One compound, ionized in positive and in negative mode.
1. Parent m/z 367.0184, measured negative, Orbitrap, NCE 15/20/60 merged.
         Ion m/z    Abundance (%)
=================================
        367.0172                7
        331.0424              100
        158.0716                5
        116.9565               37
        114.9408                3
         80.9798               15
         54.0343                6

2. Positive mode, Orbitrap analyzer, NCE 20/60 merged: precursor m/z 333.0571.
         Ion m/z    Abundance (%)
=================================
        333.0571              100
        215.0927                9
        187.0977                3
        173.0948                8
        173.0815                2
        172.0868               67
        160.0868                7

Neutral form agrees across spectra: 332.0490 from 367.0184 as [M+Cl]-, 332.0498 from 333.0571 as [M+H]+.
Question: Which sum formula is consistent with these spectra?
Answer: C15H13ClN4OS
Question: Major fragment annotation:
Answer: from the [M+Cl]- precursor, 331.0424 C15H12ClN4OS-, 158.0716 C9H8N3-, 116.9565 C4H2ClS-, 114.9408 C4ClS-, 80.9798 C4HS-
Question: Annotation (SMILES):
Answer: Cn1nc(-c2ccncc2)cc1CNC(=O)c1ccc(Cl)s1
